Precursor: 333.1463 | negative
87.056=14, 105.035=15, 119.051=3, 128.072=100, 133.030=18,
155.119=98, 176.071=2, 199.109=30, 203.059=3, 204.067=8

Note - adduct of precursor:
[M-H]-
Formula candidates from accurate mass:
C10H19F5N6O (-1.4 ppm), C17H22N2O5 (+2.1 ppm), C20H27ClS (+4.1 ppm), C18H23FN2OS (+6.2 ppm), C12H26Cl2F2N4 (+9.9 ppm); 48 CHNOPSFCl formulas within 10 ppm
Which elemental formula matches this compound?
C17H22N2O5
2D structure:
CN(CC(=O)N1CCCC(C(=O)O)C1)C(=O)Cc1ccc(O)cc1
What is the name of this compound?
1-{2-[2-(4-hydroxyphenyl)-N-methylacetamido]acetyl}piperidine-3-carboxylic acid
Instrument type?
Bruker timsTOF Pro 2
CE:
40 eV
CCS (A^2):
173.5
